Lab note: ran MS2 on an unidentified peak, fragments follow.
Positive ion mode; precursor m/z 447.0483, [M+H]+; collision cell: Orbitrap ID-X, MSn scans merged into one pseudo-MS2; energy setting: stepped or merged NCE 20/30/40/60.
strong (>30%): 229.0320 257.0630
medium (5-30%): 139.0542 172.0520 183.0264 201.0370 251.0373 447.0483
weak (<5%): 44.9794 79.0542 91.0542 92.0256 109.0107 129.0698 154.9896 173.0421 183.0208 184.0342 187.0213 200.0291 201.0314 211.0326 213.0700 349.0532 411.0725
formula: C22H19ClO4S2
name: Benzobicyclon
smiles: CS(=O)(=O)c1ccc(C(=O)C2=C(Sc3ccccc3)C3CCC(C3)C2=O)c(Cl)c1
